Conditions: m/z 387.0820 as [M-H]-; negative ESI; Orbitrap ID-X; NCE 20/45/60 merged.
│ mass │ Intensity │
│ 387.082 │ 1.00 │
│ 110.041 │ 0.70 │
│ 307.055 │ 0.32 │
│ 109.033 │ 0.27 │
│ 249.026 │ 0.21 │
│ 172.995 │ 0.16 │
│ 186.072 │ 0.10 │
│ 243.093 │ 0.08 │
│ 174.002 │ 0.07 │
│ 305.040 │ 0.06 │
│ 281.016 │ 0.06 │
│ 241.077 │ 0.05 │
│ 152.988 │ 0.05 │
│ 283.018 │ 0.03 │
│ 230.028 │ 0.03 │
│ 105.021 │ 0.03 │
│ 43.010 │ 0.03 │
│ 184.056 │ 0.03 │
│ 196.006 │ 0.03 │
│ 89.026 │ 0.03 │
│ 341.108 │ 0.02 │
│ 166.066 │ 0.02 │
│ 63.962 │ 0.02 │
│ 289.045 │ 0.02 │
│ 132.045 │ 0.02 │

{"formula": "C19H17FN2O4S", "smiles": "CN(Cc1ccco1)C(=O)c1cccc(S(=O)(=O)Nc2ccccc2F)c1"}
